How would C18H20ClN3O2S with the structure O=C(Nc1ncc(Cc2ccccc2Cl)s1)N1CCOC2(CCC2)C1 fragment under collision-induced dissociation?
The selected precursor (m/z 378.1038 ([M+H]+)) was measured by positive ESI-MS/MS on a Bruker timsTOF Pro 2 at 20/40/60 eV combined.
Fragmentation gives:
strong (>30%): 251.0046 378.1045 128.1075
medium (5-30%): 125.0156 85.0650 70.0289
